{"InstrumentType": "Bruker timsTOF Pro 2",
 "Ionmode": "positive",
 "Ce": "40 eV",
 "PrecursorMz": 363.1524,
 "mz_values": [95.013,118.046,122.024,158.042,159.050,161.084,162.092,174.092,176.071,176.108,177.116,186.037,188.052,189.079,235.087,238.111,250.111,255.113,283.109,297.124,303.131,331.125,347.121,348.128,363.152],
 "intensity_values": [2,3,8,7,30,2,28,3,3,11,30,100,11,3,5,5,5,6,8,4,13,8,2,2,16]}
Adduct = [M+H]+
Neutral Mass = 362.1442
Precursor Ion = C19H21F2N2O3+
Fragments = 303.131 C17H17F2N2O+; 188.052 C8H8F2NO2+; 186.037 C8H6F2NO2+; 159.050 C7H7F2NO+; 122.024 C6H4NO2+
Formula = C19H20F2N2O3
Rdbe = 10
Groups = amide, methoxy, benzene ring, pyridine
Smiles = COc1ccc(C)c2c1N(C(=O)c1ccc(OCC(F)F)nc1)CCC2
Name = 1-[6-(2,2-difluoroethoxy)pyridine-3-carbonyl]-8-methoxy-5-methyl-1,2,3,4-tetrahydroquinoline
